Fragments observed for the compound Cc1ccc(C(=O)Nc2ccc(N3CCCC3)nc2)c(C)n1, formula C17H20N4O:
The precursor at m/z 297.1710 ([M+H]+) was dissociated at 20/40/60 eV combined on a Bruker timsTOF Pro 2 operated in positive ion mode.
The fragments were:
strong (>30%): 297.1714
medium (5-30%): 77.0386 79.0543 106.0653 134.0604 136.1000 255.1242 295.1552
weak (<5%): 108.0809 122.0719 123.0553 148.0510 162.1028 163.1106 164.1185 190.0978
Collision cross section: 179.7
